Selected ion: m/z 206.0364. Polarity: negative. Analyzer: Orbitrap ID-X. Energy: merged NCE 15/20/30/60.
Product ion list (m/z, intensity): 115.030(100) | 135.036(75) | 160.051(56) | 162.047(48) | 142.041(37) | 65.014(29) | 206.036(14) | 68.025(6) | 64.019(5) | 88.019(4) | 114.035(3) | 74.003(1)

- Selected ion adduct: [M-H]-
- Assigned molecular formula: C9H6FN3O2
- Enter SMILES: O=C(O)c1ccc(-n2cncn2)c(F)c1
- Name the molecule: 3-fluoro-4-(1H-1,2,4-triazol-1-yl)benzoic acid
